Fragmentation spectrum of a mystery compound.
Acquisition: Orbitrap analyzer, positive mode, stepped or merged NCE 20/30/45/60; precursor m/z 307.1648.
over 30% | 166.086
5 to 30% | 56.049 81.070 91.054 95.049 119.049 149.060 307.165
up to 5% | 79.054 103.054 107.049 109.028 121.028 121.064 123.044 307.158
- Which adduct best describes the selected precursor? [M+H]+
- Product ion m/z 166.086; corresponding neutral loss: C7H11NO2
- Which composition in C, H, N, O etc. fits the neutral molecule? C16H22N2O4
- Best-matching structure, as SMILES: O=C(NCC1COc2ccccc2O1)NC1CCC(O)CC1
